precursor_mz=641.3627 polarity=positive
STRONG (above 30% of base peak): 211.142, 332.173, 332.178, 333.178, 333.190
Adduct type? [2M+Na]+. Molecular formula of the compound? C16H27N3OS. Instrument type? Bruker timsTOF Pro 2. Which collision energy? 20 eV. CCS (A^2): 255.9.
